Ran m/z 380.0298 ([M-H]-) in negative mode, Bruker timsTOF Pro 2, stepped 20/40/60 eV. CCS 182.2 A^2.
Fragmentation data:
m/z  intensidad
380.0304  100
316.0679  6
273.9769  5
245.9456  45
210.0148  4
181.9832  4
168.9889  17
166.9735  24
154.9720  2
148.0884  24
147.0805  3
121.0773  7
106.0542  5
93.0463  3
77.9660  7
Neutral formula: C16H16ClN3O2S2. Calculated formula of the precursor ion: C16H15ClN3O2S2-. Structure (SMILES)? s1cc(S(=O)(=O)N2CCCCC2c2ncc[nH]2)c2cc(Cl)ccc12.
